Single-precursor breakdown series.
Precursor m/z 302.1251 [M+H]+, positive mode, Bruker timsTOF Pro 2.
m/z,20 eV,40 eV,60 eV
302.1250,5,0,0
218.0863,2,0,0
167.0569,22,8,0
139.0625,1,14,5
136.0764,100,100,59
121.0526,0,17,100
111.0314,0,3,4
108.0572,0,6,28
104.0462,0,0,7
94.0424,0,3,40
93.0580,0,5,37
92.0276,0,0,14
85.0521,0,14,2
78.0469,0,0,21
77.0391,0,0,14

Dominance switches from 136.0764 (C8H10NO+) to 121.0526 (C5H5N4+) across the collision energy range.
Question: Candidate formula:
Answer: C14H15N5O3
Question: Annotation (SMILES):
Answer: COc1ccc(N2CC(C(=O)Nc3nnc[nH]3)CC2=O)cc1
